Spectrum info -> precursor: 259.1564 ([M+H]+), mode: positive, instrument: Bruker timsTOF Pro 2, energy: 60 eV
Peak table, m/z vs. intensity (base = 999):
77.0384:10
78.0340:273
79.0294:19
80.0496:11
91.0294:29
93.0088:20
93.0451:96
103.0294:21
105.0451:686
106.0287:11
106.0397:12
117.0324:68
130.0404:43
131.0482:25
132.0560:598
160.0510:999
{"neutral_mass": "258.1481", "precursor_ion": "C14H19N4O+", "fragments": "160.0510 C8H6N3O+; 132.0560 C7H6N3+; 130.0404 C7H4N3+; 78.0340 C5H4N+", "formula": "C14H18N4O", "rdbe": "8", "groups": "amide, pyrrolidine, pyrazole, pyrimidine", "smiles": "Cc1ccn2ncc(C(=O)N3C(C)CCC3C)c2n1", "name": "2,5-dimethyl-1-{5-methylpyrazolo[1,5-a]pyrimidine-3-carbonyl}pyrrolidine"}
